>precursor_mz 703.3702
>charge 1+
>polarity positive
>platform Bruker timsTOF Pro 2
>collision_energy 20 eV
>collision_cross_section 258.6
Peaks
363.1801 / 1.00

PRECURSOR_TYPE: [2M+Na]+
Which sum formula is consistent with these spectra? C19H24N4O2
Q: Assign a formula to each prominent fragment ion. 363.1801 C19H24N4NaO2+
